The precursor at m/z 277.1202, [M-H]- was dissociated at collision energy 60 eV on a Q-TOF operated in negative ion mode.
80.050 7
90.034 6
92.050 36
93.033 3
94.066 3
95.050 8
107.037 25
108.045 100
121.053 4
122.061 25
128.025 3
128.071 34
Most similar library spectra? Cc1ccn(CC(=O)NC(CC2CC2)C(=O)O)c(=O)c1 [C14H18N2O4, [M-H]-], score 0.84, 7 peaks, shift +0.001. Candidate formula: C14H18N2O4. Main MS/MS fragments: 128.071 C6H10NO2-, 122.061 C7H8NO-, 108.045 C6H6NO-, 95.050 C6H7O-, 93.033 C6H5O-, 92.050 C6H6N-, 90.034 C6H4N-, 80.050 C5H6N-. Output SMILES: Cc1cccn(CC(=O)N2CCCC(C(=O)O)C2)c1=O.
